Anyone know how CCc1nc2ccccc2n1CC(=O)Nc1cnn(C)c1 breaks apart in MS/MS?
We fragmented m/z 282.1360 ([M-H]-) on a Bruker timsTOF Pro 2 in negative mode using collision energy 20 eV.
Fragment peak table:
strong (>30%): 159.0934 [C10H11N2-] 282.1356 [C15H16N5O-]
medium (5-30%): 107.0130 [C4HN3O-] 122.0362 [C5H4N3O-] 144.0697 [C9H8N2-] 145.0761 [C9H9N2-] 185.0719 [C11H9N2O-]
Ion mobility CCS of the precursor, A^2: 172.5
